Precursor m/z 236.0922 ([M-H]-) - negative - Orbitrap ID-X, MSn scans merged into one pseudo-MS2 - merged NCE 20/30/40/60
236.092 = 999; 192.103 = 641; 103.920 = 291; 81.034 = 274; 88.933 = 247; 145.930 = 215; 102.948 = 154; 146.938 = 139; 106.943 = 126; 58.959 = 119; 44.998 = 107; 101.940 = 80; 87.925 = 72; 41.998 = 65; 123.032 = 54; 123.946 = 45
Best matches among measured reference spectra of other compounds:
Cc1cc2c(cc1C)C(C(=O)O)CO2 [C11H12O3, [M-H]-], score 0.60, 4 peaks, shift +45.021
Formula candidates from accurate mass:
C7H16ClN5O2 (+0.9 ppm), C6H16N5O3P (+1.7 ppm), C10H17F2NOS (-1.8 ppm), C12H15NO4 (-2.7 ppm), C13H16FNS (+3.1 ppm)
Neutral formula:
C12H15NO4
What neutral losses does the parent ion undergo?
CO2 (carbon dioxide) to 192.103
List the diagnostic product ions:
41.998 = cyanate
Structural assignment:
Cc1occc1C(=O)NC1(C(=O)O)CCCC1
